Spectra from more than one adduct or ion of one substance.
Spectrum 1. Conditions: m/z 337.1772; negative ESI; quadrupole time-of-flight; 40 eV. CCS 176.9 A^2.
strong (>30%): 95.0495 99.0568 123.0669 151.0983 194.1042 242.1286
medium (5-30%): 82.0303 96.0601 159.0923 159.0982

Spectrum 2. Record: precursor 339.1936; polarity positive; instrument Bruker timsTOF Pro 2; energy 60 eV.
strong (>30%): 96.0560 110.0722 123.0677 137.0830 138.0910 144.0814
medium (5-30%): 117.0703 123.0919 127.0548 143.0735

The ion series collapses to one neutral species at 338.1845 from 337.1772 as [M-H]-; 338.1863 from 339.1936 as [M+H]+.
Q: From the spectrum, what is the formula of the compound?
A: C18H22N6O
Q: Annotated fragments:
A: from the [M+H]+ precursor, 144.0814 C10H10N+, 137.0830 C6H9N4+, 123.0677 C5H7N4+, 110.0722 C5H8N3+, 96.0560 C4H6N3+
Q: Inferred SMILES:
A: Cc1nnc2n1CCN(CC(=O)NCCc1c[nH]c3ccccc13)C2
